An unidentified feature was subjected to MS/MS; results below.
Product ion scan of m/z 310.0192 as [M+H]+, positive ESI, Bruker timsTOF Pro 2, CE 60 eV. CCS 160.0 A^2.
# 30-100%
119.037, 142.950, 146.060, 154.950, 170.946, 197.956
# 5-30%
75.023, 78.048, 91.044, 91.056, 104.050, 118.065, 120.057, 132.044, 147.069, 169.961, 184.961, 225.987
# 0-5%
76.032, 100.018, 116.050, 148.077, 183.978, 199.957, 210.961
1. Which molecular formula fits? C12H12BrN3O2
2. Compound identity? 6-bromo-4-[(5-methyl-1,3,4-oxadiazol-2-yl)methyl]-3,4-dihydro-2H-1,4-benzoxazine
3. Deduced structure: Cc1nnc(CN2CCOc3ccc(Br)cc32)o1
